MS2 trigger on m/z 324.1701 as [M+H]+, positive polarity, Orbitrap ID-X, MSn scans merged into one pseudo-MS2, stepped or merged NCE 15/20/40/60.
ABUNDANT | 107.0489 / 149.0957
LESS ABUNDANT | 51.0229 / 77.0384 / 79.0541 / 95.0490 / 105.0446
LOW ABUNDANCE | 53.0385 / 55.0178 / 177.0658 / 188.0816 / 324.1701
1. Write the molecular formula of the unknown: C19H21N3O2
2. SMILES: Cc1ccn2cc(C(=O)NCc3ccc(OC(C)C)cc3)nc2c1
3. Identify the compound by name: 7-METHYL-N-{[4-(PROPAN-2-YLOXY)PHENYL]METHYL}IMIDAZO[1,2-A]PYRIDINE-2-CARBOXAMIDE
